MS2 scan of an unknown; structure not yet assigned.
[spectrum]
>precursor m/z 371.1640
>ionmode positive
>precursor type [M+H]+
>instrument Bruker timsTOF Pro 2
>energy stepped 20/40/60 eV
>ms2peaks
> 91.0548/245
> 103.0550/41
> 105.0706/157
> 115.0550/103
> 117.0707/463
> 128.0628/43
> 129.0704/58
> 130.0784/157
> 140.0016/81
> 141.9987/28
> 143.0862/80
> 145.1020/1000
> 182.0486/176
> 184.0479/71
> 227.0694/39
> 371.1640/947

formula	C20H23ClN4O
groups	amide; aniline nitrogen; benzene ring; pyrrolidine; pyrimidine; aryl chloride
smiles	c1(C(=O)NCC2CCCc3ccccc32)nc(N2CCCC2)ncc1Cl
